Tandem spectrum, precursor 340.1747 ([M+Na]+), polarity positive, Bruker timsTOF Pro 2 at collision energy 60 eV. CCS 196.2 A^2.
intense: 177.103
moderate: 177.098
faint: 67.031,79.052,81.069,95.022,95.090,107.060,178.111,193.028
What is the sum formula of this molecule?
C16H23N5O2
What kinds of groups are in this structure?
amide, pyrazole
Structure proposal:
Cc1nc(C(C)(C)NC(=O)c2cc(C3CCCCC3)[nH]n2)no1
